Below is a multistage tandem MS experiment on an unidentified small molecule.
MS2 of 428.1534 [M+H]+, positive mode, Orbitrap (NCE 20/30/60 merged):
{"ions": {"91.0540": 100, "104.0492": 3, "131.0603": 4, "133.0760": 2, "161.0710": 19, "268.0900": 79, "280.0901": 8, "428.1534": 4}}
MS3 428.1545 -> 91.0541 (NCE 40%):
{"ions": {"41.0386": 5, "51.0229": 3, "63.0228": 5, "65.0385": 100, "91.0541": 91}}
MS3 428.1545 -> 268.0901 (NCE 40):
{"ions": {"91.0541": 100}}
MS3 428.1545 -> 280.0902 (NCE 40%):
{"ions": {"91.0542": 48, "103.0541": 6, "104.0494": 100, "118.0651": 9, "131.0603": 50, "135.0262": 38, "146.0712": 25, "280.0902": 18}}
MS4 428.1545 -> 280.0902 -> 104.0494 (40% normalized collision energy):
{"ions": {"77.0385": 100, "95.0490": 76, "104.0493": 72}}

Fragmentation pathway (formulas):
C24H22N5OS+ -(C17H15N5OS)-> C7H7+
C24H22N5OS+ -(C9H8N2O)-> C15H14N3S+
C24H22N5OS+ -(C8H8N2O)-> C16H14N3S+ -(C9H8N2S)-> C7H6N+
FORMULA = C24H21N5OS
SMILES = S(Cc1c(C)[nH]c(=O)c(C#N)c1C)c1nnc(-c2ccccc2)n1Cc1ccccc1
